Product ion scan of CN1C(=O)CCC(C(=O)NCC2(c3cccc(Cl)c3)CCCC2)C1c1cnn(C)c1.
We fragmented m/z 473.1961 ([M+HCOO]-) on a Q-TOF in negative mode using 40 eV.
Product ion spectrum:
427.192	100
179.063	74
192.114	17
CCS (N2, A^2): 211.1
